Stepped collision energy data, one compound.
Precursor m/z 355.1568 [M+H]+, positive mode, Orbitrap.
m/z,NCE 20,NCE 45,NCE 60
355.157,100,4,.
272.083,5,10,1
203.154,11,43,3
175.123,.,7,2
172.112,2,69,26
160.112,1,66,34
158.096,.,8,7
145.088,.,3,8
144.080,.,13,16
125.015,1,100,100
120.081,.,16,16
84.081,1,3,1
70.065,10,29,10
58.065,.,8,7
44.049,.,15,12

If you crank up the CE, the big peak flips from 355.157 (C21H24ClN2O+) to 125.015 (C7H6Cl+).
Q: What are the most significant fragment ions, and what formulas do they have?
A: 203.154 C13H19N2+, 172.112 C12H14N+, 160.112 C11H14N+, 144.080 C10H10N+, 125.015 C7H6Cl+, 120.081 C8H10N+, 70.065 C4H8N+, 44.049 C2H6N+
Q: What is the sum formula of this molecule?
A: C21H23ClN2O
Q: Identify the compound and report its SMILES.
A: Cc1ccc2c(c1)C1CN(C)CCC1N2C(=O)Cc1ccc(Cl)cc1
